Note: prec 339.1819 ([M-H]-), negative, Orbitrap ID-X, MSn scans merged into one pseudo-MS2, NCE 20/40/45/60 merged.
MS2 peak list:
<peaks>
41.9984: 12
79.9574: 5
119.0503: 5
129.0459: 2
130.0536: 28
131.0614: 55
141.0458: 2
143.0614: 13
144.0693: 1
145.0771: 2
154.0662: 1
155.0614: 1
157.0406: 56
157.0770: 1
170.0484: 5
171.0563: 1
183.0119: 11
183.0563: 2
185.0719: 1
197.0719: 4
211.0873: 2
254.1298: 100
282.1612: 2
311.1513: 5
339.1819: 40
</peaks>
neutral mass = 340.1899
precursor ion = C19H23N4O2-
fragments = 254.1298 C15H16N3O-, 157.0406 C9H5N2O-, 143.0614 C9H7N2-, 131.0614 C8H7N2-, 130.0536 C8H6N2-
diagnostic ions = 41.9984 = cyanate
formula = C19H24N4O2
rdbe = 10
groups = amide, tertiary amine, benzene ring, indole, piperidine
smiles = CNC(=O)c1cc2cc(NC(=O)C3CCN(C4CC4)CC3)ccc2[nH]1
